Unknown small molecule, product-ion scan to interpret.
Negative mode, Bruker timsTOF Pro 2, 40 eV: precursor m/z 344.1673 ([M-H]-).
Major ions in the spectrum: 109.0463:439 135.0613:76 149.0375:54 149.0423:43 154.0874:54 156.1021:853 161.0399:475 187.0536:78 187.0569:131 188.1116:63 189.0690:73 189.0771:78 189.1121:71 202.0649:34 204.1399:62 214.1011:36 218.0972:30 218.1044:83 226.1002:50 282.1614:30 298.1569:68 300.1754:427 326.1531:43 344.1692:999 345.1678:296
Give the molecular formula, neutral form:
C20H24FNO3
Substructure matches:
carboxylic acid; tertiary amine; benzene ring; piperidine; furan; aryl fluoride
Annotated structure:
Cc1cc(F)ccc1-c1ccc(CN2CCCC(CCC(=O)O)C2)o1
